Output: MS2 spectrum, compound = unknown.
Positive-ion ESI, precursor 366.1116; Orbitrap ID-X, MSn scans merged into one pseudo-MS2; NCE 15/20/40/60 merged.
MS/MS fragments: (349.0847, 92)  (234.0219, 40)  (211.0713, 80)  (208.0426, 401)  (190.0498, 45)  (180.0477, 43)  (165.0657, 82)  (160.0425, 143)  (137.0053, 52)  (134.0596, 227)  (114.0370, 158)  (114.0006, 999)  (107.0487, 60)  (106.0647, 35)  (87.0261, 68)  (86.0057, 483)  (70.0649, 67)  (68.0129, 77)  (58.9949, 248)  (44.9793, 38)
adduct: [M+H]+
formula: C16H19N3O5S
np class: Amino acids and Peptides; β-lactams
smiles: CC1(C)SC2C(NC(=O)C(N)c3ccc(O)cc3)C(=O)N2C1C(=O)O
name: amoxicillin
reported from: Podophyllum peltatum, Arundo donax
